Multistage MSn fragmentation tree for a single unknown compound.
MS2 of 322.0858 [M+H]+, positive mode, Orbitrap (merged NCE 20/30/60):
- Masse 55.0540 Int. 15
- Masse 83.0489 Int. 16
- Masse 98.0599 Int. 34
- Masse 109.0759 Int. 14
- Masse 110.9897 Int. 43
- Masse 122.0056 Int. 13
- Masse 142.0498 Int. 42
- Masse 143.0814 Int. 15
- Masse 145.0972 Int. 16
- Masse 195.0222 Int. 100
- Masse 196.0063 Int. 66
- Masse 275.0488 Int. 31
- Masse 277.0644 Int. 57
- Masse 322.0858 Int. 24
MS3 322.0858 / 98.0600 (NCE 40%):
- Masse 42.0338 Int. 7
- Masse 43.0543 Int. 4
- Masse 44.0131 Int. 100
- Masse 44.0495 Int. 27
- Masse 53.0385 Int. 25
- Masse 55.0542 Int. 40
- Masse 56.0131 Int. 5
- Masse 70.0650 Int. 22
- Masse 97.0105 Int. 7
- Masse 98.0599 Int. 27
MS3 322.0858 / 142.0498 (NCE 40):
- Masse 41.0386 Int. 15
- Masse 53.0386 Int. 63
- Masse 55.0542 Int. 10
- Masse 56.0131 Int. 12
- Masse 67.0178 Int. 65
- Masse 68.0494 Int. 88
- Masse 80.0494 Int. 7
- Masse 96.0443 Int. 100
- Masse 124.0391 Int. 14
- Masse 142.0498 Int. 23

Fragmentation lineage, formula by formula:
C14H16N3O4S+, minus C9H8N2O3S gives C5H8NO+
C14H16N3O4S+, minus C8H8N2OS gives C6H8NO3+
formula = C14H15N3O4S
smiles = NC(=O)C1(O)CCN(C(=O)c2cc(-c3cccs3)on2)CC1
